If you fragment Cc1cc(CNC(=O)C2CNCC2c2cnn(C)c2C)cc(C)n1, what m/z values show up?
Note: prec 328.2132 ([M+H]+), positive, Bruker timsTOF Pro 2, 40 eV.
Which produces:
**Big peaks** 109.0768 [C6H9N2+], 135.0920 [C8H11N2+], 136.0997 [C8H12N2+], 137.1073 [C8H13N2+], 138.1039 [C7H12N3+], 150.1030 [C8H12N3+], 285.1711 [C16H21N4O+]
CCS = 182.8
